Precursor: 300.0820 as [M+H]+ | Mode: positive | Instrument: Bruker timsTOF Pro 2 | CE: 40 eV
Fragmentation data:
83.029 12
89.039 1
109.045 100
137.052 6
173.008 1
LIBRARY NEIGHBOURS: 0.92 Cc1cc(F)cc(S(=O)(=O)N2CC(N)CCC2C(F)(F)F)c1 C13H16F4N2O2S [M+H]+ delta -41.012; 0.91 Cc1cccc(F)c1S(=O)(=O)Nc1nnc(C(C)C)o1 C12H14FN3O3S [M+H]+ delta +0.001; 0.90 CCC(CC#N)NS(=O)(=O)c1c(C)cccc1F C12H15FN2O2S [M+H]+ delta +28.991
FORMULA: C12H14FN3O3S
DIAGNOSTIC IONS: 109.045 = fluorobenzyl
GROUPS: sulfonamide, benzene ring, aryl fluoride
SMILES: Cc1ccc(S(=O)(=O)Nc2nnc(C(C)C)o2)cc1F
